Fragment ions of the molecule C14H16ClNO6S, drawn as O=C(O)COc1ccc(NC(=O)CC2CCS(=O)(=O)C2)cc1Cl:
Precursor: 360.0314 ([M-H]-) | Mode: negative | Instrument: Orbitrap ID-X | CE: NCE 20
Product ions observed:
280.0641	2	C13H14NO4S-
301.0172	29	C12H12ClNO4S-
302.0251	100	C12H13ClNO4S-
316.0408	5	C13H15ClNO4S-
324.0541	5	C14H14NO6S-
360.0307	9	C14H15ClNO6S-
